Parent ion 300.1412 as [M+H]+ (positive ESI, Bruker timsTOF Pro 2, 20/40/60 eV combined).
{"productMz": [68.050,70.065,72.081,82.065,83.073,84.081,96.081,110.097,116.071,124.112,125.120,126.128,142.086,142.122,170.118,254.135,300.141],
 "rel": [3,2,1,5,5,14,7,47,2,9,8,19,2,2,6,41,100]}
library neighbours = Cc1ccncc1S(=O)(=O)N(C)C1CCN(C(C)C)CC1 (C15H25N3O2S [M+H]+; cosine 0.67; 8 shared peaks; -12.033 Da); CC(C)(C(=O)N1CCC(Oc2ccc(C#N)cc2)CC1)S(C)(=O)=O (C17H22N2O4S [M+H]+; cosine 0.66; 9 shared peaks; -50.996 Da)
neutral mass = 299.1333
candidate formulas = C15H19F2NO3 (+2.1 ppm), C9H20F2N5O2P (+5.5 ppm), C13H16F3N5 (-6.2 ppm), C8H22N5O5P (-6.5 ppm), C21H17NO (+9.7 ppm); 27 CHNOPSFCl formulas within 10 ppm
formula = C15H19F2NO3
fragments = 254.135 C14H18F2NO+; 126.128 C8H16N+; 110.097 C7H12N+
rdbe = 6
smiles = CCC(C(=O)O)N1CCC(Oc2ccc(F)cc2F)CC1
